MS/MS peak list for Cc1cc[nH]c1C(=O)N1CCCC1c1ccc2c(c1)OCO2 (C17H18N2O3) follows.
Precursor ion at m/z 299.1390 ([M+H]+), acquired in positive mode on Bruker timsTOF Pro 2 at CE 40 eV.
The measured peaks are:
70.0660	6	C4H8N+
80.0503	7	C5H6N+
91.0546	5	C7H7+
108.0447	93	C6H6NO+
115.0545	14	C9H7+
117.0703	100	C9H9+
145.0651	28	C10H9O+
175.0760	26	C11H11O2+
